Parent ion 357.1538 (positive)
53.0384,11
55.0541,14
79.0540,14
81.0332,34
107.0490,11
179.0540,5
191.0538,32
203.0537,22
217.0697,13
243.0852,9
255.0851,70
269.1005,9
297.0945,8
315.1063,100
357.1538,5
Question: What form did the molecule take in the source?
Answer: [M+H]+
Question: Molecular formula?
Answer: C16H19F3N4O2
Question: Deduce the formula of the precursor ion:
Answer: C16H20F3N4O2+
Question: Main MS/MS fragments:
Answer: 315.1063 C13H14F3N4O2+; 255.0851 C11H10F3N4+; 203.0537 C7H6F3N4+; 191.0538 C6H6F3N4+; 81.0332 C5H5O+
Question: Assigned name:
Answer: Ketohexokinase inhibitor 1
Question: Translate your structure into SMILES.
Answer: CC1CCN1c1nc(N2CC3C(CC(=O)O)C3C2)cc(C(F)(F)F)n1
Question: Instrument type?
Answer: Orbitrap ID-X
Question: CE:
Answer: 45% (normalized)
